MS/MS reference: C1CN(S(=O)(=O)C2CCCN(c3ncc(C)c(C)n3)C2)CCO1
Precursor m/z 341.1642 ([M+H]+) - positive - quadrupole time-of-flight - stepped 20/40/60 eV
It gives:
190.135 999 C11H16N3+
341.165 486 C15H25N4O3S+
162.103 474 C9H12N3+
136.087 242 C7H10N3+
254.096 133 C11H16N3O2S+
107.061 83 C6H7N2+
176.118 51 C10H14N3+
148.087 36 C8H10N3+
124.087 24 C6H10N3+
161.097 22
188.119 21 C11H14N3+
80.050 20 C5H6N+
CCS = 176.4
